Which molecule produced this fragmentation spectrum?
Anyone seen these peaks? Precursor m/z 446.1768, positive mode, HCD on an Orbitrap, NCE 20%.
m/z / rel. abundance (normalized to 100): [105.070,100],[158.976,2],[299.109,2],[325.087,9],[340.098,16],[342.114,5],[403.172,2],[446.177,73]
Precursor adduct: [M+H]+. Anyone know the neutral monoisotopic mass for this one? 445.1688. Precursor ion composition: C24H30Cl2N3O+. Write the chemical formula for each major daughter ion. 342.114 C16H22Cl2N3O+; 340.098 C16H20Cl2N3O+; 325.087 C16H19Cl2N2O+; 105.070 C8H9+. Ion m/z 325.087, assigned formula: C16H19Cl2N2O+. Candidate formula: C24H29Cl2N3O. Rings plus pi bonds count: 11. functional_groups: tertiary amine, urea, benzene ring, piperidine, pyrrolidine, aryl chloride. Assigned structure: Cc1ccc(CNC(=O)N2CCCC3(CCN(Cc4ccc(Cl)c(Cl)c4)C3)C2)cc1.
